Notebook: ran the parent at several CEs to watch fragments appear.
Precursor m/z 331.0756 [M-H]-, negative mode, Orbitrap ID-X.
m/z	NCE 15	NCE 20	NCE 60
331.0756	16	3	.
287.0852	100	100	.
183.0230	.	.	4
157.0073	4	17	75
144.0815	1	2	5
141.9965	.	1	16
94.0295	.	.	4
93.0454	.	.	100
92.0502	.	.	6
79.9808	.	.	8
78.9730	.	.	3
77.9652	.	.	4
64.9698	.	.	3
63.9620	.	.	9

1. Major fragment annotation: 287.0852 C15H15N2O2S-; 157.0073 C5H5N2O2S-; 141.9965 C5H4NO2S-
2. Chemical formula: C16H16N2O4S
3. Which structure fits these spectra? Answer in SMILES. O=C(O)c1ncccc1S(=O)(=O)NC1CCc2ccccc2C1
